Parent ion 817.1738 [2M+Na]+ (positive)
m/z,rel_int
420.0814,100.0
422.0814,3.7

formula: C20H19N3O2S2
instrument: Bruker timsTOF Pro 2
collision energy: 60 eV
ccs: 271.9
